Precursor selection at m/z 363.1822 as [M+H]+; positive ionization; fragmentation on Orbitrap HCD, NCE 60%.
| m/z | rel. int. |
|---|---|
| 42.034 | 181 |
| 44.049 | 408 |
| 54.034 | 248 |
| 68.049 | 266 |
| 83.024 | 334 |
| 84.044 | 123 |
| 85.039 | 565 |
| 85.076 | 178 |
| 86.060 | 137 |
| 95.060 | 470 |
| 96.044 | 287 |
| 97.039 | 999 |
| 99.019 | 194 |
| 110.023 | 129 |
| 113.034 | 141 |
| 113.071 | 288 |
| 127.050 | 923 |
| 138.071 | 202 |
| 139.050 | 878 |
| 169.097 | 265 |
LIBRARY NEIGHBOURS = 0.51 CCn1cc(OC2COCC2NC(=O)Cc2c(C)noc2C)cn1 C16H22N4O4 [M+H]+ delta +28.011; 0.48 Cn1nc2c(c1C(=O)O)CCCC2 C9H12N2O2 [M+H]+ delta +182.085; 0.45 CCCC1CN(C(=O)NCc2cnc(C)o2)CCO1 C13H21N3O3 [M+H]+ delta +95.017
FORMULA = C18H23FN4O3
RDBE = 9
GROUPS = imide, urea, benzene ring, pyrrolidine, aryl fluoride
SMILES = CCc1ccc(NC(=O)N2CCC3(C2)NC(=O)N(C(C)C)C3=O)cc1F
